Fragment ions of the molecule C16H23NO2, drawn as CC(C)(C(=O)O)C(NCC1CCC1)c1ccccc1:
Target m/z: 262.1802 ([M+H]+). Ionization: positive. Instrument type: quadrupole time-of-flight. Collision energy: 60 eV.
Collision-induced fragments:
65.039 24 [C5H5+]
77.039 122 [C6H5+]
79.055 175 [C6H7+]
89.039 180 [C7H5+]
91.055 999 [C7H7+]
115.055 21 [C9H7+]
116.050 77 [C8H6N+]
116.062 23 [C9H8+]
CCS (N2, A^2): 163.2
